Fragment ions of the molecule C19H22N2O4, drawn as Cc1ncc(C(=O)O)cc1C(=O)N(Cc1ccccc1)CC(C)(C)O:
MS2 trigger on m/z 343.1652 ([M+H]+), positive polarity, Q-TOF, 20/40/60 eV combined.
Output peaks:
strong (>30%): 164.035 [C8H6NO3+] 166.050 [C8H8NO3+] 343.166 [C19H23N2O4+]
medium (5-30%): 91.054 [C7H7+] 108.045 [C6H6NO+] 136.040 [C7H6NO2+] 178.123 [C11H16NO+] 219.077 [C11H11N2O3+]
Ion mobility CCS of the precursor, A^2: 181.0
